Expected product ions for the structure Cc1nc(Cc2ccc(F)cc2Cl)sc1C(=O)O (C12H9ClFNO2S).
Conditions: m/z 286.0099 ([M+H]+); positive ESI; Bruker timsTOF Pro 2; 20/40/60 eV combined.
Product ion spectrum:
TALL, > 30 %: 156.012, 286.010
MEDIUM, 5–30 %: 72.003, 83.013, 85.011, 87.998, 100.022, 107.029, 108.037, 110.006, 128.017, 143.006
SHORT, ≤ 5 %: 70.995, 112.022
